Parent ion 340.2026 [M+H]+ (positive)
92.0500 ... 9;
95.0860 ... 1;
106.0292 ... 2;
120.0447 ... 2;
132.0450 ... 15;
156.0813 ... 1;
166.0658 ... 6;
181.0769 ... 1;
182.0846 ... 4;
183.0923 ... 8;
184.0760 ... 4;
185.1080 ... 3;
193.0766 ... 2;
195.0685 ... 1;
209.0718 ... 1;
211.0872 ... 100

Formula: C20H25N3O2
Fragments: 211.0872 C13H11N2O+, 185.1080 C12H13N2+, 184.0760 C12H10NO+, 183.0923 C12H11N2+, 182.0846 C12H10N2+, 166.0658 C12H8N+, 132.0450 C8H6NO+, 92.0500 C6H6N+
Rdbe: 10
Groups: amide; alcohol; aniline nitrogen; benzene ring; pyridine
Smiles: C1(O)CCCCC1CNC(=O)c1ccccc1NCc1cccnc1
Name: N-[(2-hydroxycyclohexyl)methyl]-2-{[(pyridin-3-yl)methyl]amino}benzamide
Instrument: Bruker timsTOF Pro 2
Collision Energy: 40 eV
Ccs: 180.0
